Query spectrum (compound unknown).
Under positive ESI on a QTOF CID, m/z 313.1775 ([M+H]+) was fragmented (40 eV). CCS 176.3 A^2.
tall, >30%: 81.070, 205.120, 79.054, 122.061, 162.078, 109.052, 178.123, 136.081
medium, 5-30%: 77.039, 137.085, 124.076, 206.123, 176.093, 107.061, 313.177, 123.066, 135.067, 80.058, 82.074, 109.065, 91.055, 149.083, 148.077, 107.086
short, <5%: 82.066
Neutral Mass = 312.1699
Precursor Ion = C16H21N6O+
Fragments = 205.120 C9H13N6+, 178.123 C11H16NO+, 162.078 C7H8N5+, 124.076 C7H10NO+, 122.061 C7H8NO+, 81.070 C6H9+, 79.054 C6H7+, 77.039 C6H5+
Formula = C16H20N6O
Rdbe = 10
Groups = amide, aniline nitrogen, piperazine
Smiles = O=C(C1CC1C1CC1)N1CCN(c2cncc3ncnn23)CC1
Name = 1-{[1,1'-bi(cyclopropane)]-2-carbonyl}-4-{[1,2,4]triazolo[1,5-a]pyrazin-5-yl}piperazine
